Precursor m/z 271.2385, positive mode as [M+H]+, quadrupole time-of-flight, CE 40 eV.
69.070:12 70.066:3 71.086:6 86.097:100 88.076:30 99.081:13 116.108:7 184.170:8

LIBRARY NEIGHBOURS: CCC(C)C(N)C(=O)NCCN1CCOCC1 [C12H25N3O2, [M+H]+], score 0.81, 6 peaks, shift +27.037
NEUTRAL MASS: 270.2307
CANDIDATE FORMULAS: C15H30N2O2 (+1.8 ppm)
FORMULA: C15H30N2O2
SMILES: CCC(C)(CNC(=O)CC(C)(C)C)N1CCOCC1
